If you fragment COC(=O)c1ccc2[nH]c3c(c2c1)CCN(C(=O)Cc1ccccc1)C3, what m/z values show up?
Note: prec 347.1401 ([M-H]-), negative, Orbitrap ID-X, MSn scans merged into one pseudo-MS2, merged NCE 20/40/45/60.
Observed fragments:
tall (over 30%): 141.0585 [C10H7N-], 158.0610 [C10H8NO-], 185.0480 [C11H7NO2-], 200.0714 [C12H10NO2-]
medium (5 to 30%): 130.0662 [C9H8N-], 159.0689 [C10H9NO-], 229.0981 [C13H13N2O2-], 347.1401 [C21H19N2O3-]
short (up to 5%): 129.0584 [C9H7N-], 144.0455 [C9H6NO-]
